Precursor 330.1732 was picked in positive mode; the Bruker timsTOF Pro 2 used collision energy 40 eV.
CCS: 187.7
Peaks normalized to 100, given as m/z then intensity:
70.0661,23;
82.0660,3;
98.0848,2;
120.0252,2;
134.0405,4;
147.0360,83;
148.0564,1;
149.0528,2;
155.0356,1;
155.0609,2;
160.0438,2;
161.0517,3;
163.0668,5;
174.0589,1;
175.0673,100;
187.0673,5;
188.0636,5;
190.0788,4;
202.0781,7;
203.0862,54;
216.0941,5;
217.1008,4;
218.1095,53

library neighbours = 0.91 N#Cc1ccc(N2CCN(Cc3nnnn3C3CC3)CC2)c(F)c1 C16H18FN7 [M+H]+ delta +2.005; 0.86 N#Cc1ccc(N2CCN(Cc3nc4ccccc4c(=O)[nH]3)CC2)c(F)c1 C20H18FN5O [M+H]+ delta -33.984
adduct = [M+H]+
neutral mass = 329.1652
formula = C17H20FN5O
fragments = 218.1095 C12H13FN3+; 175.0673 C10H8FN2+; 147.0360 C8H4FN2+
smiles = CC(C)c1nc(CN2CCN(c3ccc(C#N)cc3F)CC2)no1
